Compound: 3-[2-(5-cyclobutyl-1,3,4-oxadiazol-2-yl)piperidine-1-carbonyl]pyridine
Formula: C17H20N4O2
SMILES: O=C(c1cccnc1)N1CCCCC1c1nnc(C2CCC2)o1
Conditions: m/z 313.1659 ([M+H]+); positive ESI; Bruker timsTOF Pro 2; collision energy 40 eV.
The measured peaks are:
TALL [over 30%]	106.030 [C6H4NO+]
MEDIUM [5 to 30%]	78.034 [C5H4N+], 189.103 [C11H13N2O+]
